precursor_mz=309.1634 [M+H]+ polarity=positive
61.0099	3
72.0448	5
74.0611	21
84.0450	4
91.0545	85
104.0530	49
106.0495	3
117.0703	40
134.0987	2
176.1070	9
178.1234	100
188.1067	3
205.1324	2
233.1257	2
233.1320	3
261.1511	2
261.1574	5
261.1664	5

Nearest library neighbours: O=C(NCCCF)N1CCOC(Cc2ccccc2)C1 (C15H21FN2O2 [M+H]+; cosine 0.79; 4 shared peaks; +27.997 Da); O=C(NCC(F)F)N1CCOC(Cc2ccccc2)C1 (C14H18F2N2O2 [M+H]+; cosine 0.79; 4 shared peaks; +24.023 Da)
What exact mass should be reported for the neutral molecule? 308.1558
Formula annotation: C16H24N2O2S
Write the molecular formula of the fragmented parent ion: C16H25N2O2S+
Structure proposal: CSCCC(N)C(=O)N1CCOC(Cc2ccccc2)C1
Instrument: Bruker timsTOF Pro 2
Which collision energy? 40 eV
Collision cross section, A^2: 169.6
